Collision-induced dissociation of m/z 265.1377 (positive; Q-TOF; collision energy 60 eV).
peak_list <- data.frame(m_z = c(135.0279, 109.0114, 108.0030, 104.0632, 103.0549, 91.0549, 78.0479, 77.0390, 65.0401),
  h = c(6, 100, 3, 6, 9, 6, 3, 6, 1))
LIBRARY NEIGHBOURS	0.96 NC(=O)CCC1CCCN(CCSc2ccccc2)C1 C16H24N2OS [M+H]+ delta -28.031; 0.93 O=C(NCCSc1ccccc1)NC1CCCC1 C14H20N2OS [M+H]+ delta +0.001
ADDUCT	[M+H]+
CANDIDATE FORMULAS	C14H20N2OS (+3.0 ppm), C13H25ClOS (-3.9 ppm), C7H17FN8S (+8.8 ppm), C11H24N2OS2 (-9.8 ppm); 17 CHNOPSFCl formulas within 10 ppm
FORMULA	C14H20N2OS
PRECURSOR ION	C14H21N2OS+
SMILES	NC(=O)C1CCN(CCSc2ccccc2)CC1
